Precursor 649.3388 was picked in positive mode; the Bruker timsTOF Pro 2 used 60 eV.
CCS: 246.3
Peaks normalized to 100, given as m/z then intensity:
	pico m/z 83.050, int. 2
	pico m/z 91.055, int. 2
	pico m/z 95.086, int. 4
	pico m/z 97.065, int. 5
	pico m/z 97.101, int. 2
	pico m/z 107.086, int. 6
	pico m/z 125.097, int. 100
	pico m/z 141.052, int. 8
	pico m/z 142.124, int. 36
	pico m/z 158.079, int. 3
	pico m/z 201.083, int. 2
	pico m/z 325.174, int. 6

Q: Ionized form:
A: [2M+H]+
Q: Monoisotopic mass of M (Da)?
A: 324.1649
Q: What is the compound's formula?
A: C17H22F2N2O2
Q: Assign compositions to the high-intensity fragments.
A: 142.124 C8H16NO+, 125.097 C8H13O+, 97.065 C6H9O+
Q: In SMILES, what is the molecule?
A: CC1(C)C(NC(=O)NCCc2cccc(F)c2F)C2CCOC21
